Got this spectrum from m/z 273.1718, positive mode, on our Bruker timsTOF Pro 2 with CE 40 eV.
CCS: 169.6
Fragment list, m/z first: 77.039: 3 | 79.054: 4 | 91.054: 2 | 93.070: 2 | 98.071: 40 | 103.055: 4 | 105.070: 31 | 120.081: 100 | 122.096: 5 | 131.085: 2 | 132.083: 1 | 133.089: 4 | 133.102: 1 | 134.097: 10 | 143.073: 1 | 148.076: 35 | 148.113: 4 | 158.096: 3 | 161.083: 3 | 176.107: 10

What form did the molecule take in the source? [M+H]+
Which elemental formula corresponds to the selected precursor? C15H21N4O+
What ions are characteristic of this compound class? 77.039 = phenyl
What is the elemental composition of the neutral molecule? C15H20N4O
Propose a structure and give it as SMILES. Cc1ccc(NC(=O)CCn2nc(C)nc2C)c(C)c1
Any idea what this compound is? 3-(3,5-dimethyl-1H-1,2,4-triazol-1-yl)-N-(2,4-dimethylphenyl)propanamide
